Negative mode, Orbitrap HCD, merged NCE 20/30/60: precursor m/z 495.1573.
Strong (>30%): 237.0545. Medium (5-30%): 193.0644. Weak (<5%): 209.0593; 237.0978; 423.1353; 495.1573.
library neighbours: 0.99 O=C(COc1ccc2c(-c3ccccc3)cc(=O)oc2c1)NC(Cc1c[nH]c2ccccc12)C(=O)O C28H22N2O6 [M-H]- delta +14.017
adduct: [M-H]-
formula: C29H24N2O6
fragments: 237.0545 C15H9O3-; 193.0644 C14H9O-
class: Phenylpropanoids and polyketides > Neoflavonoids
groups: carboxylic acid; amide; benzene ring; indole
smiles: c1[nH]c2ccccc2c1CC(NC(=O)C(C)Oc1ccc2c(-c3ccccc3)cc(=O)oc2c1)C(=O)O
name: EiM07-19711
